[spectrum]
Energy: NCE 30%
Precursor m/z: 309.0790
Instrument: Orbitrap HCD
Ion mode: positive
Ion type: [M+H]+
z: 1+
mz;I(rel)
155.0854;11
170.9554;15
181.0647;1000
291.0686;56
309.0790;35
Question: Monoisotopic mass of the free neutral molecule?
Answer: 308.0716
Question: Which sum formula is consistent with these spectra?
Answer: C18H13ClN2O
Question: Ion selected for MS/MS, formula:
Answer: C18H14ClN2O+
Question: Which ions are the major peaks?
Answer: 291.0686 C18H12ClN2+; 181.0647 C13H9O+
Question: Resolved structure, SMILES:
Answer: O=C(Nc1ccc(Cl)cn1)c1ccc2c3c(cccc13)CC2
